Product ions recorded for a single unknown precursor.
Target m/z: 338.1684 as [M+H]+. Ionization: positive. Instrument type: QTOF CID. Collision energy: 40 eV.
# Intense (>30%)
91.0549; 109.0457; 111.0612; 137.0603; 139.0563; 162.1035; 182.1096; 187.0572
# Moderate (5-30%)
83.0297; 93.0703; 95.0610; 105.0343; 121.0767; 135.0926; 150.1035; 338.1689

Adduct [M+H]+ -> M = 338.1684 - 1.0073 = 337.1611 Da
Accurate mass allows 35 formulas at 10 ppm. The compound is C17H21F2N3O2 (+2.8 ppm, 8 rings plus double bonds).
Candidate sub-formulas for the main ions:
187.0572 C9H9F2O2+, loss of C8H13N3
137.0603 C8H9O2+, loss of C9H13F2N3
93.0703 C7H9+, loss of C10H13F2N3O2
Q: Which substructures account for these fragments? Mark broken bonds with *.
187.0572 *Cc1cccc(OC)c1OC(F)F
137.0603 *Cc1cccc(OC)c1O*
It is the C17H21F2N3O2 compound drawn as c1(CN2CCC(c3ccn[nH]3)CC2)cccc(OC)c1OC(F)F.
